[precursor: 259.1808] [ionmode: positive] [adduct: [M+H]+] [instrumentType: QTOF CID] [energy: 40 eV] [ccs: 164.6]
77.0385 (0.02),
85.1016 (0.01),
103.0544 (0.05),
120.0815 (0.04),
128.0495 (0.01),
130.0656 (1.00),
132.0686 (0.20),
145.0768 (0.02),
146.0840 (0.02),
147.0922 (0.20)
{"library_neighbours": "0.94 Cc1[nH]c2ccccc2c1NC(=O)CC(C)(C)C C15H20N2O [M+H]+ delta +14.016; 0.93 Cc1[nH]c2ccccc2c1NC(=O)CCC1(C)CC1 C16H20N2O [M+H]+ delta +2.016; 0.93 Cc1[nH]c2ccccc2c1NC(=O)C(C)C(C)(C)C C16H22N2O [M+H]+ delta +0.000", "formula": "C16H22N2O", "fragments": "147.0922 C9H11N2+; 132.0686 C8H8N2+; 130.0656 C9H8N+", "rdbe": "7", "smiles": "CCC(CC)CC(=O)Nc1c(C)[nH]c2ccccc12", "name": "3-ethyl-N-(2-methyl-1H-indol-3-yl)pentanamide"}
